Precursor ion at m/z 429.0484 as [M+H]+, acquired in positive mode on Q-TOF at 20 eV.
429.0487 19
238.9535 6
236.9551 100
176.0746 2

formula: C17H21BrN2O4S
fragments: 236.9551 C10H6BrO2+
smiles: CCS(=O)(=O)N1CCC(NC(=O)C2=Cc3cc(Br)ccc3OC2)CC1
